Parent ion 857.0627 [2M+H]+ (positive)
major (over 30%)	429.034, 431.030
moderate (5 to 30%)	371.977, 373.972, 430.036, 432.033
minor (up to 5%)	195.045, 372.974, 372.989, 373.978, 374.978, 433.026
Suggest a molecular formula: C17H17ClN2O5S2. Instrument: Bruker timsTOF Pro 2. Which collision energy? stepped 20/40/60 eV. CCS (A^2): 259.9.
